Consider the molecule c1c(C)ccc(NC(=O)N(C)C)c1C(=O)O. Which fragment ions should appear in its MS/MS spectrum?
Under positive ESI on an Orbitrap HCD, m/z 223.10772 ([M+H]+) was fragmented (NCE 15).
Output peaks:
0-5%	223.10787 [C11H15N2O3+]
5-30%	160.03923 [C9H6NO2+]; 46.06508 [C2H8N+]
30-100%	205.09711 [C11H13N2O2+]; 134.05992 [C8H8NO+]; 72.04421 [C3H6NO+]
